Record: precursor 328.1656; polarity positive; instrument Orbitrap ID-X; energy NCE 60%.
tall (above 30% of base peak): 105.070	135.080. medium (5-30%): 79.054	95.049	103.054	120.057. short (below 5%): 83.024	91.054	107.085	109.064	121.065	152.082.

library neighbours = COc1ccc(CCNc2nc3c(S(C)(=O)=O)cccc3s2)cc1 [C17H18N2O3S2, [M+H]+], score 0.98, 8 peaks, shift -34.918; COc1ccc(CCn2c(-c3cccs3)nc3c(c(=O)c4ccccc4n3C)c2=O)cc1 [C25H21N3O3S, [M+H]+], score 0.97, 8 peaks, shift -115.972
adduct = [M+H]+
neutral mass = 327.1583
candidate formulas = C18H21N3O3 (+0.1 ppm), C10H25N5O5S (+2.1 ppm), C13H30ClN3S2 (+4.1 ppm); 19 CHNOPSFCl formulas within 5 ppm
formula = C18H21N3O3
fragments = 135.080 C9H11O+; 105.070 C8H9+; 79.054 C6H7+
smiles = COc1ccccc1C(C)Cc1nc(-c2coc(CCC)n2)no1
name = 5-[2-(2-methoxyphenyl)propyl]-3-(2-propyl-1,3-oxazol-4-yl)-1,2,4-oxadiazole
